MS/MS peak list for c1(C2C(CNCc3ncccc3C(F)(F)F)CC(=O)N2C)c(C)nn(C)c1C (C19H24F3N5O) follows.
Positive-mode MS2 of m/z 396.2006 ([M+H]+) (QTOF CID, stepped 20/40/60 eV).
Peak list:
BEGIN PEAKS
mz:110.061 int:11 C6H8NO+
mz:149.109 int:5
mz:160.038 int:14 C7H5F3N+
mz:161.045 int:11
mz:169.058 int:25
mz:189.064 int:100 C8H8F3N2+
mz:208.145 int:27 C11H18N3O+
END PEAKS
CCS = 190.0
